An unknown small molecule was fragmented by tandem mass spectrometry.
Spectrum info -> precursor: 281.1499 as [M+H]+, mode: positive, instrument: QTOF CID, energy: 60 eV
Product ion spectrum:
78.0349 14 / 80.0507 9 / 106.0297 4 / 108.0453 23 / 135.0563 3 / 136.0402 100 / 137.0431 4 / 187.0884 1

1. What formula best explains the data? C14H20N2O4
2. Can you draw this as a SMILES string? CCC(CC)(CNC(=O)c1cccn(C)c1=O)C(=O)O
